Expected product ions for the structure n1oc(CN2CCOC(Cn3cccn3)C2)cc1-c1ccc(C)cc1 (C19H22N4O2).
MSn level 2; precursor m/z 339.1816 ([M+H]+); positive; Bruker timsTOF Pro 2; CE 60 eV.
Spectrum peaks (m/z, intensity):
81.045	21%
91.054	42%
95.061	19%
107.061	44%
112.076	100%
118.066	52%
125.072	37%
144.081	36%
CCS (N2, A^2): 184.4
